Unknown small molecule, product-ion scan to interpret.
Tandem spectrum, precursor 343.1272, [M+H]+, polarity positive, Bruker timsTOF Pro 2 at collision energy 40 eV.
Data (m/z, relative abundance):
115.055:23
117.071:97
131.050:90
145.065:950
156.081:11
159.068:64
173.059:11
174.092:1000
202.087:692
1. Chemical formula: C16H17F3N2O3
2. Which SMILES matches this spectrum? CN(CC(F)(F)F)C(=O)CN1C(=O)c2ccccc2C(C)(C)C1=O
